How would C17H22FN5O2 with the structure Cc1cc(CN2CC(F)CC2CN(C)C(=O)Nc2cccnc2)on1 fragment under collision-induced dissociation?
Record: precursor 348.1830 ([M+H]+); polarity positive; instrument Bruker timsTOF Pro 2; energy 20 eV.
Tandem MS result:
m/z:121.040 h:19
m/z:197.109 h:45
m/z:228.151 h:100
Collision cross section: 177.2
